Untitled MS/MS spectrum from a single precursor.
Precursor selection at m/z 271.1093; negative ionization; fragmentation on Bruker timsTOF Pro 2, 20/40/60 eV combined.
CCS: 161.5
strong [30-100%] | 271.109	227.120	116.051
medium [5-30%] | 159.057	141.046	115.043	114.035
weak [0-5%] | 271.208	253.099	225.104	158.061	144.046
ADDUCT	[M-H]-
FORMULA	C15H16N2O3
SMILES	O=C(O)C1CCN(C(=O)c2cccc3cc[nH]c23)CC1
